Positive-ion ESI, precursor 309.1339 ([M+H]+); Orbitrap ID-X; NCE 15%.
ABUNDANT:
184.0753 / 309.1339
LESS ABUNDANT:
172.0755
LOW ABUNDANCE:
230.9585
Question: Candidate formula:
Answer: C17H16N4O2
Question: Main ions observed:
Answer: 184.0753 C12H10NO+; 172.0755 C11H10NO+
Question: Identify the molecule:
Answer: 1-METHYL-N-[(2-PHENOXYPYRIDIN-3-YL)METHYL]-1H-PYRAZOLE-5-CARBOXAMIDE
Question: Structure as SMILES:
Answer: Cn1nccc1C(=O)NCc1cccnc1Oc1ccccc1
